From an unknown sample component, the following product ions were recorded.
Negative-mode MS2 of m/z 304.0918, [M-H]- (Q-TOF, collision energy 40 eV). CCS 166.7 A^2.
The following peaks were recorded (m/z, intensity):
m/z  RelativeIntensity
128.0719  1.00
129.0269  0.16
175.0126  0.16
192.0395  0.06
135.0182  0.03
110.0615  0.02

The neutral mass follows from [M-H]- as 304.0918 + 1.0073 = 305.0991 Da.
44 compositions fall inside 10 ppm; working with C12H14F3N3O3 (+1.1 ppm; RDBE 6).
Which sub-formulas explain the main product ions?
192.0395 C6H5F3N3O-, loss of C6H8O2
175.0126 C6H2F3N2O-, loss of C6H11NO2
135.0182 C4H2F3N2-, loss of C8H11NO3
129.0269 C5H3F2N2-, loss of C7H10FNO3
128.0719 C6H10NO2-, loss of C6H3F3N2O
Parts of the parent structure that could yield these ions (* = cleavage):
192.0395 *NC(=O)Cn1ccc(C(F)(F)F)n1
175.0126 *C(=O)Cn1ccc(C(F)(F)F)n1
135.0182 *n1ccc(C(F)(F)F)n1
128.0719 *NC1CCCC1C(=O)O
Correct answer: O=C(Cn1ccc(C(F)(F)F)n1)NC1CCCC1C(=O)O with formula C12H14F3N3O3
